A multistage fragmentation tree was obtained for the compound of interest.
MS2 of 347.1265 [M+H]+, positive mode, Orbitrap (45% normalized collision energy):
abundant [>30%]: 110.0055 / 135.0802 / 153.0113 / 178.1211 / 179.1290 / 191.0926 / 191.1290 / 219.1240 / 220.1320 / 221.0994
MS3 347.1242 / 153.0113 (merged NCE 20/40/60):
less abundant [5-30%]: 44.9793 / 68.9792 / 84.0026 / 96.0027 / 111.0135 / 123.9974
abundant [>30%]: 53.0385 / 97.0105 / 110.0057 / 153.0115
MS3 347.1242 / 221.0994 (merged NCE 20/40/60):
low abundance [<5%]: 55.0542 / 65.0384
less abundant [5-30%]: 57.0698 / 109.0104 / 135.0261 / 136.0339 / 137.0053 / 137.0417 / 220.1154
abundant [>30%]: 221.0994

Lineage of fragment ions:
C17H20ClN4O2+, minus C9H14N4O gives C8H6ClO+
Formula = C17H19ClN4O2
Smiles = O=C(COc1ccc(Cl)cc1)Nc1cc(N2CCCCC2)ncn1
